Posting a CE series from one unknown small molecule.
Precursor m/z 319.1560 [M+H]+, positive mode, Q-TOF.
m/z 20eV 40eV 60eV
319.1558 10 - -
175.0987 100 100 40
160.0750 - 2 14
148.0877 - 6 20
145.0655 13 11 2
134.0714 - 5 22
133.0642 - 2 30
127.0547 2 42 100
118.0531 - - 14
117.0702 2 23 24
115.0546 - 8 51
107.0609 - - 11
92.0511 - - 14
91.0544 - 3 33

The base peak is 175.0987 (C9H11N4+) when the collision energy is low and 127.0547 (C10H7+) when it is high.
Can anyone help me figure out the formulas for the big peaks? 175.0987 C9H11N4+; 160.0750 C10H10NO+; 145.0655 C10H9O+; 133.0642 C9H9O+; 127.0547 C10H7+; 117.0702 C9H9+; 115.0546 C9H7+; 92.0511 C6H6N+
Chemical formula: C19H18N4O
Top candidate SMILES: Cn1cnnc1-c1ccccc1NC(=O)C1CC1c1ccccc1
